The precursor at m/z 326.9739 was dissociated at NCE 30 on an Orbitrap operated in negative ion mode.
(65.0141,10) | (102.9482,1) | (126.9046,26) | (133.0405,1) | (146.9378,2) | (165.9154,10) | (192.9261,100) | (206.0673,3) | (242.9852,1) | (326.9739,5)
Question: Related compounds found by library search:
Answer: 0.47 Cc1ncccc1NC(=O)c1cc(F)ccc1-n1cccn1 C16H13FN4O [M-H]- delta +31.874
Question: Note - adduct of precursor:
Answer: [M-H]-
Question: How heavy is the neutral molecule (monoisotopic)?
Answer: 327.9821
Question: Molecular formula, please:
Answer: C10H9IN4O
Question: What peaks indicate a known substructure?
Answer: 126.9046 = iodide
Question: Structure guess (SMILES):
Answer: O=C(NCc1ccccn1)c1[nH]ncc1I
